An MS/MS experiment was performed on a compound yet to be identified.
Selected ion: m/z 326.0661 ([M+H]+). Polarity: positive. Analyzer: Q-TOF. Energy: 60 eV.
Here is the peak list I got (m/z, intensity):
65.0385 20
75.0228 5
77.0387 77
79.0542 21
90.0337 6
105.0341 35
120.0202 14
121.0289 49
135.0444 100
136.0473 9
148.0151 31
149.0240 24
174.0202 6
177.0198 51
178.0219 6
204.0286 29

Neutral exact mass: 325.0586. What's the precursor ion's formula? C17H12NO6+. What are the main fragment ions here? 204.0286 C10H6NO4+, 177.0198 C9H5O4+, 149.0240 C8H5O3+, 148.0151 C8H4O3+, 135.0444 C8H7O2+, 121.0289 C7H5O2+, 105.0341 C7H5O+, 77.0387 C6H5+. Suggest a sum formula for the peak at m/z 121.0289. C7H5O2+. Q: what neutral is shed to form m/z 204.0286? C7H6O2. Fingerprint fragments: 135.0444 = methylenedioxybenzyl or methoxybenzoyl; 105.0341 = benzoyl; 77.0387 = phenyl. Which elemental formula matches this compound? C17H11NO6. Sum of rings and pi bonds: 13. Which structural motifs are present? carboxylic acid; imide; benzene ring. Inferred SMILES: O=C(O)c1ccc2c(c1)C(=O)N(Cc1ccc3c(c1)OCO3)C2=O. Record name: 2-[(1,3-dioxaindan-5-yl)methyl]-1,3-dioxo-2,3-dihydro-1H-isoindole-5-carboxylic acid.
